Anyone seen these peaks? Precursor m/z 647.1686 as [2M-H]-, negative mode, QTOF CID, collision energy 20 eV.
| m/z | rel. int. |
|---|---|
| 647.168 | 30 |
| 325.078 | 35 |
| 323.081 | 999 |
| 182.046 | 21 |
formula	C15H17ClN2O4
fragments	323.081 C15H16ClN2O4-
name	3-{[1-(5-chloro-2-methylphenyl)-5-oxopyrrolidin-3-yl]formamido}propanoic acid
smiles	C1C(=O)N(c2cc(Cl)ccc2C)CC1C(=O)NCCC(=O)O
